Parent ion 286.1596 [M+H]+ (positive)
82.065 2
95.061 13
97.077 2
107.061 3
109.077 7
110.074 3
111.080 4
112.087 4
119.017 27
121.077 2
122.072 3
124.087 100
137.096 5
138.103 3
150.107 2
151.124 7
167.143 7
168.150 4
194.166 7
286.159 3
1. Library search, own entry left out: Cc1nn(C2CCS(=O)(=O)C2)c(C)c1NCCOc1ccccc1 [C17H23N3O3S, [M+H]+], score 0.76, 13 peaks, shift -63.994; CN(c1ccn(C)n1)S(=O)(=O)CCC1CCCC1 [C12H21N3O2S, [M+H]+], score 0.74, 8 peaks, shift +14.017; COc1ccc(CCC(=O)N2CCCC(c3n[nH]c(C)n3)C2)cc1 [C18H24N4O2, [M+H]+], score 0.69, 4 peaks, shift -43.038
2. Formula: C13H23N3O2S
3. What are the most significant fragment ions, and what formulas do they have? 194.166 C11H20N3+, 168.150 C9H18N3+, 151.124 C9H15N2+, 124.087 C6H10N3+, 119.017 C4H7O2S+, 112.087 C5H10N3+, 109.077 C6H9N2+, 95.061 C5H7N2+
4. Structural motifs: sulfone; pyrazole
5. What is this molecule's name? 3-{3,5-dimethyl-4-[(2-methylpropyl)amino]-1H-pyrazol-1-yl}-1lambda6-thiolane-1,1-dione
6. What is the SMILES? Cc1nn(C2CCS(=O)(=O)C2)c(C)c1NCC(C)C
7. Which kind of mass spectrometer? Bruker timsTOF Pro 2
8. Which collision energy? 40 eV
